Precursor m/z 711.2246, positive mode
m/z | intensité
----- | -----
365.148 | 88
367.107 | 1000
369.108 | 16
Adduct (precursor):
[2M+Na]+
Which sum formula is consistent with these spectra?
C18H17FN2O4
Assign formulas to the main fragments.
367.107 C18H17FN2NaO4+
Unsaturation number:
11
MS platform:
Bruker timsTOF Pro 2
Which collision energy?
40 eV
CCS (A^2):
249.9
